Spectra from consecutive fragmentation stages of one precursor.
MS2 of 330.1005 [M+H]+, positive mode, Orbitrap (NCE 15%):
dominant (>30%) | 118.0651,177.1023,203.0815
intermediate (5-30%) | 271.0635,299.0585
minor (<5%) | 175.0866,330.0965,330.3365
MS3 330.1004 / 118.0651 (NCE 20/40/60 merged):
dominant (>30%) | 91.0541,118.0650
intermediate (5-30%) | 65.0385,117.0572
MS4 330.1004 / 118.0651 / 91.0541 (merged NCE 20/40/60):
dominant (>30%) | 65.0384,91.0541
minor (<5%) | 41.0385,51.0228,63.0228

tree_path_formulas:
C17H17ClN3O2+, minus C9H9ClN2O2 gives C8H8N+, minus CHN gives C7H7+
Formula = C17H16ClN3O2
Smiles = CNC(=O)C1Cc2ccccc2N1C(=O)Nc1ccccc1Cl
